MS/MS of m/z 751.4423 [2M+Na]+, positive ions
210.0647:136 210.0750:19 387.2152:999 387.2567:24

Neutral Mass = 364.2263
Formula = C22H28N4O
Precursor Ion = C44H56N8NaO2+
Rdbe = 11
Smiles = CN(Cc1ccc(C(C)(C)C)cc1)C(=O)NCCc1cn2ccccc2n1
Instrument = Bruker timsTOF Pro 2
Collision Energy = 60 eV
Ccs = 277.1
